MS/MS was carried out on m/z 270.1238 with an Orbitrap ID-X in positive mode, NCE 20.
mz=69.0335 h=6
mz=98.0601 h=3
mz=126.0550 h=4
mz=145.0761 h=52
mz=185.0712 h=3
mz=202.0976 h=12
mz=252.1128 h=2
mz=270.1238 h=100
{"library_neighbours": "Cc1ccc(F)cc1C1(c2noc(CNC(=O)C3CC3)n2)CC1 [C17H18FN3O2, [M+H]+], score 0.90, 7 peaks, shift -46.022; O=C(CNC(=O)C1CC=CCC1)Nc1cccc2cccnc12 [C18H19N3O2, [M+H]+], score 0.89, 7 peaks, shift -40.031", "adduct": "[M+H]+", "neutral_mass": "269.1164", "candidate_formulas": "C15H15N3O2 (+0.4 ppm), C8H15N9S (-2.2 ppm), C9H21Cl2N5 (-3.3 ppm), C12H16FN3O3 (-3.9 ppm); 9 CHNOPSFCl formulas within 5 ppm", "formula": "C15H15N3O2", "fragments": "202.0976 C11H12N3O+, 145.0761 C9H9N2+, 126.0550 C6H8NO2+, 98.0601 C5H8NO+, 69.0335 C4H5O+", "groups": "amide, benzene ring, pyridine", "smiles": "c12cccc(NC(=O)CNC(=O)C3CC3)c1cccn2"}
